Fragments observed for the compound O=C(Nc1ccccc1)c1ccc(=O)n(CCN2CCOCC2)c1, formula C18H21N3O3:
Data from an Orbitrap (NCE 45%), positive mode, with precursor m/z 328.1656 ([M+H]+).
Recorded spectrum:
57.0333,3% [C3H5O+] 69.0696,6% [C5H9+] 81.0696,7% [C6H9+] 92.0492,4% [C6H6N+] 98.0960,17% [C6H12N+] 99.0801,100% [C6H11O+] 109.0757,10% [C6H9N2+] 110.0598,20% [C6H8NO+] 122.0234,11% [C6H4NO2+] 123.0439,5% 212.0821,12% 230.0931,6% [C12H12N3O2+] 310.1559,8% [C18H20N3O2+] 328.1669,5%
